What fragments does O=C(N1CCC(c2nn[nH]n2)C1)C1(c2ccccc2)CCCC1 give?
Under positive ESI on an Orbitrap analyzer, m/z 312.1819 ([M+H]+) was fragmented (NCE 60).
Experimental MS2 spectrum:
67.054	92
91.054	999
145.101	145
